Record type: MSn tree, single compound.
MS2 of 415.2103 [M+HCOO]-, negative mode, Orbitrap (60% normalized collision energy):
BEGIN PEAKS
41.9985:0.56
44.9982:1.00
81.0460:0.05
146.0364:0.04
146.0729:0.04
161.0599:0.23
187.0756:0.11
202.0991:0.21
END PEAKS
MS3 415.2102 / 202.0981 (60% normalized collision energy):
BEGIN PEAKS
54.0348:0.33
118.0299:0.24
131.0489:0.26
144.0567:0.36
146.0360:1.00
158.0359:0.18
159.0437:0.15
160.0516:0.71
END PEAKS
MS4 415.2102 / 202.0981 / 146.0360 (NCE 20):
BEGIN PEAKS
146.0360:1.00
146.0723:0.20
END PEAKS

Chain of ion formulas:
C20H27N6O4-, minus C9H15N3O3 gives C11H12N3O-, minus C4H8 gives C7H4N3O-
FORMULA: C19H26N6O2
SMILES: Cc1nn(C)c(C)c1CC(=O)NC1CC(=O)N(C2CC2)C1c1ccnn1C
